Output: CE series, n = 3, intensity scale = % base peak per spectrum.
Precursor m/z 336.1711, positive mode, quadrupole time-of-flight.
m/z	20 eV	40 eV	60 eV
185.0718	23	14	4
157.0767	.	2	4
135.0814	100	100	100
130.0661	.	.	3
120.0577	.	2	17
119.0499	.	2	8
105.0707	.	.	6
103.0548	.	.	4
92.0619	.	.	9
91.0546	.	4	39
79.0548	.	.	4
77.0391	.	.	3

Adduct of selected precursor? [M+H]+. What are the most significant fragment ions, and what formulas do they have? 185.0718 C11H9N2O+, 135.0814 C9H11O+, 91.0546 C7H7+. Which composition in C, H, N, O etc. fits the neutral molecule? C20H21N3O2. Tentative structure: c1(C)cnn(-c2ccc(C(=O)NCc3ccc(OC)c(C)c3)cc2)c1.
